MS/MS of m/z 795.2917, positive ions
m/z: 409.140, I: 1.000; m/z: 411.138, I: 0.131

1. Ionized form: [2M+Na]+
2. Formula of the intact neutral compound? C20H23ClN4O2
3. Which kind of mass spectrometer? Bruker timsTOF Pro 2
4. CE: 40 eV
5. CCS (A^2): 268.2
